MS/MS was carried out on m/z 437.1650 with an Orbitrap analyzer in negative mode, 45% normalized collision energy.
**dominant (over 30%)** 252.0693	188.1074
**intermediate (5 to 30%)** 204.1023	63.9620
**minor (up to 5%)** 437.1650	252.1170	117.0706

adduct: [M-H]-
neutral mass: 438.1726
precursor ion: C23H25N4O3S-
fragments: 252.0693 C12H14NO3S-, 188.1074 C12H14NO-, 117.0706 C9H9-, 63.9620 O2S-
formula: C23H26N4O3S
rdbe: 13
groups: amide, aniline nitrogen, sulfonamide, benzene ring, pyrazole
smiles: CC(=O)N1CCc2ccc(S(=O)(=O)Nc3cc(-c4cc(C)cc(C)c4)[nH]n3)cc2CC1
